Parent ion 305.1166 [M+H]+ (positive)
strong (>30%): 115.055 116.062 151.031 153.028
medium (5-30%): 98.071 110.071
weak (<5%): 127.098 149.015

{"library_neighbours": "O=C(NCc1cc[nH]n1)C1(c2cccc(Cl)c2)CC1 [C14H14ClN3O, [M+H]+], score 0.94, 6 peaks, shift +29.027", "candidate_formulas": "C15H17ClN4O (+0.8 ppm), C9H18F2N2O7 (+3.7 ppm), C17H17FO4 (-5.8 ppm); 53 CHNOPSFCl formulas within 10 ppm", "formula": "C15H17ClN4O", "smiles": "c1(C)nnc(CNC(=O)C2(c3ccc(Cl)cc3)CC2)n1C", "instrument": "Bruker timsTOF Pro 2", "collision_energy": "40 eV", "ccs": "176.3"}
